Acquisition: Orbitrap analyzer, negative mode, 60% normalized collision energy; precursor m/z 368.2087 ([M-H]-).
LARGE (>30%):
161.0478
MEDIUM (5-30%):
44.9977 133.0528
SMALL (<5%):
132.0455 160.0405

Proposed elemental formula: C20H27N5O2. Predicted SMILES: O=C1CCc2cc(OCCCCc3nnnn3C3CCCCC3)ccc2N1. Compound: cilostazol.
